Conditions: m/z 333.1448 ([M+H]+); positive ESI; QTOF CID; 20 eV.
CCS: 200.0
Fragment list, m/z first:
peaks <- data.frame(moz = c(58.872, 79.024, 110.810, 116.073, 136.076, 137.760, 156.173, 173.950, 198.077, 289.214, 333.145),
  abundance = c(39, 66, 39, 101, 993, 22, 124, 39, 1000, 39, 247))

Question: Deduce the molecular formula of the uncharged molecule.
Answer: C17H20N2O5
Question: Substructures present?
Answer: carboxylic acid; amide; lactam; methoxy; benzene ring; pyrrolidine
Question: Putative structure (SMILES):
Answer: COc1ccc(N2CC(C(=O)N3CCCC3C(=O)O)CC2=O)cc1
